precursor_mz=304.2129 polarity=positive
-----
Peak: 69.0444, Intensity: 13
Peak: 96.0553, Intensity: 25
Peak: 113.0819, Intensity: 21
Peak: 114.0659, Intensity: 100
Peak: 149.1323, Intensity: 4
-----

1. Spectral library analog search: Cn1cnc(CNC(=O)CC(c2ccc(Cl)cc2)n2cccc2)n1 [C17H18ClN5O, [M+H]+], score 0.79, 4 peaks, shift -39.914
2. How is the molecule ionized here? [M+H]+
3. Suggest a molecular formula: C16H25N5O
4. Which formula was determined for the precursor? C16H26N5O+
5. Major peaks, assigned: 113.0819 C4H9N4+, 96.0553 C4H6N3+, 69.0444 C3H5N2+
6. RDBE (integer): 7
7. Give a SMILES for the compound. C12CC3CC(C1)C(CNC(=O)NCc1ncn(C)n1)C(C3)C2
8. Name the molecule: 1-[(adamantan-2-yl)methyl]-3-[(1-methyl-1H-1,2,4-triazol-3-yl)methyl]urea
9. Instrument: Orbitrap ID-X
10. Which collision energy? NCE 60
